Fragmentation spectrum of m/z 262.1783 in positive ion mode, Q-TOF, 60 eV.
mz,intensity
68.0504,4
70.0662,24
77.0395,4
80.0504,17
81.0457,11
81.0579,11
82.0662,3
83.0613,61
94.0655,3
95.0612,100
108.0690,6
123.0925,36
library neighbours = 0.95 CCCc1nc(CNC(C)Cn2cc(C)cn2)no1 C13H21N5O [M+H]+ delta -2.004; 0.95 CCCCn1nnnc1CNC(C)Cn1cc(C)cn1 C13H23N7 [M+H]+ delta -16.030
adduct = [M+H]+
formula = C12H19N7
precursor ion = C12H20N7+
fragments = 123.0925 C7H11N2+; 95.0612 C5H7N2+; 83.0613 C4H7N2+; 80.0504 C5H6N+; 70.0662 C4H8N+
smiles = Cc1cnn(CC(C)NCc2nnnn2C2CC2)c1
